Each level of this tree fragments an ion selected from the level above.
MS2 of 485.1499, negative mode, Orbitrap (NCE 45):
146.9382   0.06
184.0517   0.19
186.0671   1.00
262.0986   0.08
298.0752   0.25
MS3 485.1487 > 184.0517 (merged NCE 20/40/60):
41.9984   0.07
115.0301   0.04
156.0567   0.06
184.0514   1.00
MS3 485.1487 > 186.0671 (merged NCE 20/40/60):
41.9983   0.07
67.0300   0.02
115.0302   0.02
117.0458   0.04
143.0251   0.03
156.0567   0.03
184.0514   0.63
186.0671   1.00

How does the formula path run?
C26H22ClN6O2- -(C16H14ClN3O)-> C10H8N3O-
{"adduct": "[M-H]-", "formula": "C26H23ClN6O2", "class": "Anilides", "smiles": "O=C(Nc1ccc(C2=NCCN2)cc1)c1ccc(C(=O)Nc2ccc(C3=NCCN3)cc2)c(Cl)c1", "name": "Wander"}
